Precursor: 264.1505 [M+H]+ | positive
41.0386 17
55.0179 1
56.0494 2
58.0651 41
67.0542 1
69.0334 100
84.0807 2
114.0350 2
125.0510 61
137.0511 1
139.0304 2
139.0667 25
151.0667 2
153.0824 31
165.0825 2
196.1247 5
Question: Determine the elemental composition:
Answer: C14H18FN3O
Question: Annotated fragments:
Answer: 125.0510 C6H6FN2+; 69.0334 C4H5O+; 58.0651 C3H8N+
Question: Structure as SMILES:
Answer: O=C(C1CC1)N1CCCN(c2cccc(F)n2)CC1
Question: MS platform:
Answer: Orbitrap ID-X
Question: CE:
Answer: NCE 60
